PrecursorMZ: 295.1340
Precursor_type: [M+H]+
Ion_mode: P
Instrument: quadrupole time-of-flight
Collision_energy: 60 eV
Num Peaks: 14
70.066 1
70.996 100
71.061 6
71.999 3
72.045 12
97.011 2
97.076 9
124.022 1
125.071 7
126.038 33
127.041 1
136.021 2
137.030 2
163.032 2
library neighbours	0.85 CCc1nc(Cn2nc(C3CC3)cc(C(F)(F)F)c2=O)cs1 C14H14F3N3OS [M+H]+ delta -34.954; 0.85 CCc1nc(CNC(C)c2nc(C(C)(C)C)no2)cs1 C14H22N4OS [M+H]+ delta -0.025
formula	C12H18N6OS
rdbe	7
smiles	s1cc(Cn2cc(CNC(=O)N(C)C)nn2)nc1CC
name	1-({1-[(2-ethyl-1,3-thiazol-4-yl)methyl]-1H-1,2,3-triazol-4-yl}methyl)-3,3-dimethylurea
